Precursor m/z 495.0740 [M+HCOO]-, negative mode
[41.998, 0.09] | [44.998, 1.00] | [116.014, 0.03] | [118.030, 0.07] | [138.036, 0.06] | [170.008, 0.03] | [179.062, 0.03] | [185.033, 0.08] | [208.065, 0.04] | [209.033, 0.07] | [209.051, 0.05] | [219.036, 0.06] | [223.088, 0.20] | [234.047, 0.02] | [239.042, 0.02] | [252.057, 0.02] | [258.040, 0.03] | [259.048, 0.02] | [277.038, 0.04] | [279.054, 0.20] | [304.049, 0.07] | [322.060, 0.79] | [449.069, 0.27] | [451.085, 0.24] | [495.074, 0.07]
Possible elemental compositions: C12H22ClF3O12 (+1.4 ppm), C25H14ClF3N2O (+2.5 ppm), C20H14F4N4O2S (-3.5 ppm); 196 CHNOPSFCl formulas within 5 ppm. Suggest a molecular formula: C20H14F4N4O2S. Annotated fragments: 451.085 C20H15F4N4O2S-, 449.069 C20H13F4N4O2S-, 185.033 C8H4F3N2-, 118.030 C7H4NO-, 41.998 CNO-. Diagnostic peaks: 41.998 = cyanate. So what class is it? Imidazolidines. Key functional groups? amide, lactam, aniline nitrogen, nitrile, benzene ring, trifluoromethyl, aryl fluoride. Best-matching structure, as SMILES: CC1(C)C(=O)N(c2ccc(C#N)c(C(F)(F)F)c2)C(=S)N1c1ccc(C(N)=O)c(F)c1. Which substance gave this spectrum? N-desmethyl enzalutamide. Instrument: Orbitrap ID-X, MSn scans merged into one pseudo-MS2. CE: stepped or merged NCE 15/20/40/60.
